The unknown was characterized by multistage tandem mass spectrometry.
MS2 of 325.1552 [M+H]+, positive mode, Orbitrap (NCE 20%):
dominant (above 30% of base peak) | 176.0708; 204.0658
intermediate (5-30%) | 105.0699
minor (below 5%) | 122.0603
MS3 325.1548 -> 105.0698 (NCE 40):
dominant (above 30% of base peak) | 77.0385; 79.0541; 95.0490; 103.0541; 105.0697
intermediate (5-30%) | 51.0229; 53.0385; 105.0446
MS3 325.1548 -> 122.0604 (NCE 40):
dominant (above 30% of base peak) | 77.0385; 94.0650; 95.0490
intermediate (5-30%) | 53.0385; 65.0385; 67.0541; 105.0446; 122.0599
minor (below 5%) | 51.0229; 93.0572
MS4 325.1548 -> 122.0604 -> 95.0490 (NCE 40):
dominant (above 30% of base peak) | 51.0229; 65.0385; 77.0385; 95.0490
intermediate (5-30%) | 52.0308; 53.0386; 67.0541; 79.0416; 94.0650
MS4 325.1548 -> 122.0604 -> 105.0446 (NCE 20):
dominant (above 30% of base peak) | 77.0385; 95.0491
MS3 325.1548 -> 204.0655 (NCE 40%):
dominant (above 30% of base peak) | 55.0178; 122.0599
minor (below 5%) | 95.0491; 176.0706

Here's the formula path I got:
C19H21N2O3+ -(C11H12N2O3)-> C8H9+
C19H21N2O3+ -(C12H13NO2)-> C7H8NO+ -(CHN)-> C6H7O+
C19H21N2O3+ -(C8H11N)-> C11H10NO3+
- Proposed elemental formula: C19H20N2O3
- Output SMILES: CC(NC(=O)CN1C(=O)CCOc2ccccc21)c1ccccc1
